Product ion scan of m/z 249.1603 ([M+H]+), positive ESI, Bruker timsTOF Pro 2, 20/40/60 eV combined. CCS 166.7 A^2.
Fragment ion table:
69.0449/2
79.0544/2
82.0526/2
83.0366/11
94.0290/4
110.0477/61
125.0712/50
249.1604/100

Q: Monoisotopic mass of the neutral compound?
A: 248.1525
Q: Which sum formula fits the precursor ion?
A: C14H21N2O2+
Q: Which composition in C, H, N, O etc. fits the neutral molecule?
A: C14H20N2O2
Q: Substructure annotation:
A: amide; methoxy; pyridine
Q: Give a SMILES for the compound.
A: COc1ccncc1NC(=O)CCC1CCCC1
Q: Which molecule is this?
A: 3-cyclopentyl-N-(4-methoxypyridin-3-yl)propanamide
